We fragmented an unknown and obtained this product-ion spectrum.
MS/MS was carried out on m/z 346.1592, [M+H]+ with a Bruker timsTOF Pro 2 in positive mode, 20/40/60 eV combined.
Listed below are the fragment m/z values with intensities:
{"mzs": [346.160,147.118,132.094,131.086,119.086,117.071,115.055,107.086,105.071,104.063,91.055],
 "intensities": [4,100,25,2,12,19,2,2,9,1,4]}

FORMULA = C18H23N3O2S
SMILES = CC(C)(C)c1ccc(CSc2nnc(CN3CCCC3=O)o2)cc1
